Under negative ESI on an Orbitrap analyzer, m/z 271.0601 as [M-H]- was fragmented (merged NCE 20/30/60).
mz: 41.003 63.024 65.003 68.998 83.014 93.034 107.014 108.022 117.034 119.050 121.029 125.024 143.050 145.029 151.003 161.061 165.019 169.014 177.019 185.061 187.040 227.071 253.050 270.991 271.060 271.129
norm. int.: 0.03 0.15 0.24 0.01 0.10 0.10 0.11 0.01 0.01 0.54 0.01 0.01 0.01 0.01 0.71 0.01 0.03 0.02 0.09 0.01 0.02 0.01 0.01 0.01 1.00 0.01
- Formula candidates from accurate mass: C16H13FOS (+1.0 ppm), C15H12O5 (-4.0 ppm), C11H8F4N4 (-4.2 ppm); 18 CHNOPSFCl formulas within 5 ppm
- Molecular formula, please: C15H12O5
- What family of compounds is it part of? Flavans
- Propose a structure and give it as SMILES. c1cc(C2CC(=O)c3c(O)cc(O)cc3O2)ccc1O
- What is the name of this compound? naringenin
